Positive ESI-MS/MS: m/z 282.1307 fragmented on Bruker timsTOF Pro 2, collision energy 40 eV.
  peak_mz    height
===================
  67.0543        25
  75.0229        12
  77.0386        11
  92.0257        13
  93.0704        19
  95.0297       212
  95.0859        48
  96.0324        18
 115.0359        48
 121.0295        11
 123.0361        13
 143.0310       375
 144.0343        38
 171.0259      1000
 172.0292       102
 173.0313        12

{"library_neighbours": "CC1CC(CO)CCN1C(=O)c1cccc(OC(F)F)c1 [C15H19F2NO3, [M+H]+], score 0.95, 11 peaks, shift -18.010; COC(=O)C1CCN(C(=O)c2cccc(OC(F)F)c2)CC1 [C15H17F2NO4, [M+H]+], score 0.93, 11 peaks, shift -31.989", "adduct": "[M+H-CH3OH]+", "formula": "C16H21F2NO3", "precursor_ion": "C15H18F2NO2+", "fragments": "171.0259 C8H5F2O2+; 143.0310 C7H5F2O+; 95.0297 C6H4F+", "smiles": "COC1(C)CCCN(C(=O)c2cccc(OC(F)F)c2)CC1"}
